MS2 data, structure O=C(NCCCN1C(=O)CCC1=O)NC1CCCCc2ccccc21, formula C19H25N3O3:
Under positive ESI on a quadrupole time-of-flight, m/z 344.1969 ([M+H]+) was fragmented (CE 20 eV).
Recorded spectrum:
140.071 47 C7H10NO2+
145.102 62 C11H13+
157.098 50 C7H13N2O2+
183.077 100 C8H11N2O3+
200.104 56 C8H14N3O3+
344.197 3 C19H26N3O3+
CCS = 183.0
